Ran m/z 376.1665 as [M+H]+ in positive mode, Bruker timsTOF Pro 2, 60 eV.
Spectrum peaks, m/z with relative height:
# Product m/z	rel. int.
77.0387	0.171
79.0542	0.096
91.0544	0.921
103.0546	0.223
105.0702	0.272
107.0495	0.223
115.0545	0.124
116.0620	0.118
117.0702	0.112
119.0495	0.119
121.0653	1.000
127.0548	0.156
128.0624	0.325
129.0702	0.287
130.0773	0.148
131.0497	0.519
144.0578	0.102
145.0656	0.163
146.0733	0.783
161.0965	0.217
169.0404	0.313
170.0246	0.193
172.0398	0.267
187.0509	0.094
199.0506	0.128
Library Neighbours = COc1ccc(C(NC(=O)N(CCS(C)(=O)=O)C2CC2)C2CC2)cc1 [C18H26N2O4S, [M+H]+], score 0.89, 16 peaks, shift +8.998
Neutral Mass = 375.1583
Formula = C22H21N3O3
Rdbe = 14
Smiles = COc1ccc(C2CCCN2Cc2nc3c(oc4ccccc43)c(=O)[nH]2)cc1
